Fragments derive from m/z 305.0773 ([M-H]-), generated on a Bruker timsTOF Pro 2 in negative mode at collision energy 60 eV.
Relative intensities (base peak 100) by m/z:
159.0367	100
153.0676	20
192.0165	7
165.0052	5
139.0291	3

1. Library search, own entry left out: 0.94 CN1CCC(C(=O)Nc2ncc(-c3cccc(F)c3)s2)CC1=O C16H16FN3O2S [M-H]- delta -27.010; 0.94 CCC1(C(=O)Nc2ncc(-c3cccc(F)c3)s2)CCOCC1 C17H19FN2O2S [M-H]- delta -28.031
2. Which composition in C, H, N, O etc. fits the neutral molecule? C15H15FN2O2S
3. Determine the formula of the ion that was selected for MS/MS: C15H14FN2O2S-
4. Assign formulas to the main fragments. 192.0165 C9H5FN2S-
5. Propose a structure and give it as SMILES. CC1OCCC1C(=O)Nc1ncc(-c2ccc(F)cc2)s1
6. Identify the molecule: N-[5-(4-fluorophenyl)-1,3-thiazol-2-yl]-2-methyloxolane-3-carboxamide
